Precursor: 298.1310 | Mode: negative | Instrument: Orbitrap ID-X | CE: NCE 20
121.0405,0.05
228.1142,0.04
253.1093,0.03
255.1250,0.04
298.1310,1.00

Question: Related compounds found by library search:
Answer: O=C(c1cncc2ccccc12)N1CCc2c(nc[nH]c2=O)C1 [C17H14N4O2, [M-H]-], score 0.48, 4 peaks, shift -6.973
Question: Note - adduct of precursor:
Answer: [M-H]-
Question: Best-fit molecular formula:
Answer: C15H17N5O2
Question: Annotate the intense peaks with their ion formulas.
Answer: 255.1250 C14H15N4O-, 121.0405 C6H5N2O-
Question: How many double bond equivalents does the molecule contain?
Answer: 10
Question: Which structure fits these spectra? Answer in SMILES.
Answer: NC(=O)c1ccc(C(=O)N2CCCC(c3ncc[nH]3)C2)cn1
